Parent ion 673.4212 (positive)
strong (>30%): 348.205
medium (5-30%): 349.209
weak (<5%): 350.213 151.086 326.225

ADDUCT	[2M+Na]+
FORMULA	C20H27N3O
PRECURSOR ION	C40H54N6NaO2+
FRAGMENTS	348.205 C20H27N3NaO+
SMILES	c1(C(C)C)cc(C(=O)N2CCCC2c2cc(C)ccc2C)nn1C
INSTRUMENT	Bruker timsTOF Pro 2
COLLISION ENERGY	60 eV
CCS	272.2
